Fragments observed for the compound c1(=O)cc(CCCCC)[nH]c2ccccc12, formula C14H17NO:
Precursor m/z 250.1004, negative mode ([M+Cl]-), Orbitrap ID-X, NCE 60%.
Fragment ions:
- 214.123/100 (C14H16NO-)
- 157.052/47 (C10H7NO-)
- 158.060/10 (C10H8NO-)
